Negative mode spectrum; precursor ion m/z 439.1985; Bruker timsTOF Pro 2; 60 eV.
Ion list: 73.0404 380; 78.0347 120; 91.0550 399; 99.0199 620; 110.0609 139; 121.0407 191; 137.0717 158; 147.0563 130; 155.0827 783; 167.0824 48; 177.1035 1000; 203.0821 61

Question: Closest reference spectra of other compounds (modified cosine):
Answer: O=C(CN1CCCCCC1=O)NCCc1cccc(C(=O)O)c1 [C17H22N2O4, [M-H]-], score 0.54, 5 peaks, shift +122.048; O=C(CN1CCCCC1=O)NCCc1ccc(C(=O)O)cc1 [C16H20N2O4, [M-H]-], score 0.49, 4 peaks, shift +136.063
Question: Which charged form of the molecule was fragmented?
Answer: [M+HCOO]-
Question: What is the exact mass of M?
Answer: 394.2005
Question: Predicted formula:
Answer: C22H26N4O3
Question: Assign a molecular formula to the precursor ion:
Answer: C23H27N4O5-
Question: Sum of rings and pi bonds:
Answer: 12
Question: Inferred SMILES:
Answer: O=C(CNC(=O)C1CCCN(C(=O)c2ccncc2)C1)NCCc1ccccc1
